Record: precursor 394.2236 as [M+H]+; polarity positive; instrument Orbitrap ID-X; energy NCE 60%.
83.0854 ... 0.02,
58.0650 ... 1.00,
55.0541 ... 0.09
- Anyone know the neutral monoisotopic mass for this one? 393.2165
- From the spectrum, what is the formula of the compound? C22H27N5O2
- Functional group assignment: phenol, secondary amine, benzene ring, piperidine, pyrazole
- Candidate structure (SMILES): c1cc(-c2cn[nH]c2)cc(O)c1-c1ccc(OC2CC(C)(C)NC(C)(C)C2)nn1
- Name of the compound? Branaplam
